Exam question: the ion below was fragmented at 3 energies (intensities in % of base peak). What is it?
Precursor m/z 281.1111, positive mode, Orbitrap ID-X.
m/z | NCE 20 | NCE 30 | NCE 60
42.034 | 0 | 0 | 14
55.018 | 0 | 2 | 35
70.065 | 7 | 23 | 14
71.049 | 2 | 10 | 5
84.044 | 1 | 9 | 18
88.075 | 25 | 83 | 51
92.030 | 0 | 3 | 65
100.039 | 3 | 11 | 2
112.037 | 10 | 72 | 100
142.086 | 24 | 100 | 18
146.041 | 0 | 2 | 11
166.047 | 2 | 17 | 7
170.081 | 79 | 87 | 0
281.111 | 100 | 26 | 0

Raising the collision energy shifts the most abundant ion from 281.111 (C11H16F3N2O3+) to 112.037 (C3H5F3N+).
Question: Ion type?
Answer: [M+H]+
Question: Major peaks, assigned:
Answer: 170.081 C8H12NO3+; 166.047 C6H7F3NO+; 146.041 C6H6F2NO+; 142.086 C7H12NO2+; 112.037 C3H5F3N+; 100.039 C4H6NO2+; 92.030 C3H4F2N+; 88.075 C4H10NO+
Question: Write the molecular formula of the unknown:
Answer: C11H15F3N2O3
Question: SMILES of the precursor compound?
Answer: O=C1CC(C(=O)N2CC(CO)C2)CN1CC(F)(F)F
